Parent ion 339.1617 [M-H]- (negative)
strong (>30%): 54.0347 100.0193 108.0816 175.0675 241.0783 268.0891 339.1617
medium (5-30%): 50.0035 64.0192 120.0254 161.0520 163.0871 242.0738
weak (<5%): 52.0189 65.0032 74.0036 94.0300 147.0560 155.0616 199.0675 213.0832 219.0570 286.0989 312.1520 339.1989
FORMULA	C19H21FN4O
FRAGMENTS	268.0891 C15H11FN3O-, 241.0783 C14H10FN2O-, 175.0675 C10H8FN2-, 108.0816 C7H10N-, 54.0347 C3H4N-
NEUTRAL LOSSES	C4H9N (pyrrolidine) to 268.0891
GROUPS	amide, tertiary amine, benzene ring, pyrrolidine, pyrazole, aryl fluoride, alkyne
SMILES	Cn1nc(-c2ccc(F)cc2)cc1C(=O)NCC#CCN1CCCC1
INSTRUMENT	Orbitrap ID-X, MSn scans merged into one pseudo-MS2
COLLISION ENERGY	merged NCE 20/30/40/60
